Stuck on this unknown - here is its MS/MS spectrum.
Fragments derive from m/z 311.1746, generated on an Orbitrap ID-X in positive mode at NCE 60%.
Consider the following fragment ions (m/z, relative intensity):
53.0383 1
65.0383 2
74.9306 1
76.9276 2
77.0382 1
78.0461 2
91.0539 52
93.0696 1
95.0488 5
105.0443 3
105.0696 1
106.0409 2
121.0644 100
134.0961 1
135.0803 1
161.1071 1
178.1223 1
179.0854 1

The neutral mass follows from [M+H]+ as 311.1746 - 1.0073 = 310.1673 Da.
With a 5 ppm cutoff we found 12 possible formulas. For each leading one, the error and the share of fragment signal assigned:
C14H23ClN6 +0.2 ppm, 95%
C12H19FN8O +2.4 ppm, 98%
C19H22N2O2 -2.6 ppm, 98%
C12H22N8S -4.8 ppm, 36%
Parsimony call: C19H22N2O2 (-2.6 ppm, RDBE 10) beats C12H19FN8O, which covers the fragments equally but needs more heteroatom kinds.
Fragment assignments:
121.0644 C8H9O+, loss of C11H14N2O
95.0488 C6H7O+, loss of C13H16N2O
91.0539 C7H7+, loss of C12H16N2O2; benzyl/tropylium
The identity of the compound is COc1cccc(CN2CCN(Cc3ccccc3)C(=O)C2)c1, formula C19H22N2O2.
